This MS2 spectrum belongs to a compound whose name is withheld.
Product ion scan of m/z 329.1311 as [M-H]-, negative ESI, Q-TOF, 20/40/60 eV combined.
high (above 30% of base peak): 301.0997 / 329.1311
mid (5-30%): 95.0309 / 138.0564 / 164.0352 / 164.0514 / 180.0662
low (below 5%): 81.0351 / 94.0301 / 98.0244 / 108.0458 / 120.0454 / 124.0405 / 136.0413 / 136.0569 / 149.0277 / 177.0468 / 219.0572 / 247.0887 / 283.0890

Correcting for [M-H]-, the parent compound comes out at 329.1311 + 1.0073 = 330.1384 Da.
Neutral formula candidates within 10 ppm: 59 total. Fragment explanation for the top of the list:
C11H19FN8OS -0.8 ppm, 100%
C18H19FN2O3 +1.2 ppm, 100%
C13H20ClFN6O +3.8 ppm, 100%
C12H20FN6O2P +4.4 ppm, 100%
C11H16F2N8O2 +5.9 ppm, 100%
Equal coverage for C18H19FN2O3 and C11H16F2N8O2 in the MS/MS; the formula we report is C18H19FN2O3 (+1.2 ppm, RDBE 10).
Product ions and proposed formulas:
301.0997 C16H14FN2O3-, loss of ethylene (C2H4)
247.0887 C13H12FN2O2-, loss of C5H6O
164.0514 C9H7FNO-, loss of C9H11NO2
164.0352 C8H6NO3-, loss of C10H12FN
138.0564 C7H8NO2-, loss of C11H10FNO
136.0569 C8H7FN-, loss of C10H11NO3
95.0309 C6H4F-, loss of C12H14N2O3
Here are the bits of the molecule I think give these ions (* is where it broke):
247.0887 *C(=O)NCC(=O)NC1(c2ccc(F)cc2)CCC1
164.0352 *C(=O)CNC(=O)c1ccoc1C
138.0564 *CNC(=O)c1ccoc1C
95.0309 *c1ccc(F)cc1
Output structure Cc1occc1C(=O)NCC(=O)NC1(c2ccc(F)cc2)CCC1, formula C18H19FN2O3.
